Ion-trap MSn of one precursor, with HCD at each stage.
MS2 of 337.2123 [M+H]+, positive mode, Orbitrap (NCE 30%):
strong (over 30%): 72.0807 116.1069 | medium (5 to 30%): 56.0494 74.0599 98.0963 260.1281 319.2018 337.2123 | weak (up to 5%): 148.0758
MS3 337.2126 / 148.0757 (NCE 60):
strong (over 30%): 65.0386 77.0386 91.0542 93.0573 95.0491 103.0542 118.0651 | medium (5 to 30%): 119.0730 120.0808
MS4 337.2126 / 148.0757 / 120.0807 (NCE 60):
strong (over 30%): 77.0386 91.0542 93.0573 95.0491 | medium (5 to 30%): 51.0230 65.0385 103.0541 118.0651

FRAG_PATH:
C18H29N2O4+, minus C9H19NO3 gives C9H10NO+, minus CO gives C8H10N+
formula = C18H28N2O4
smiles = CCCC(=O)Nc1ccc(OCC(O)CNC(C)C)c(C(C)=O)c1
name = acebutolol
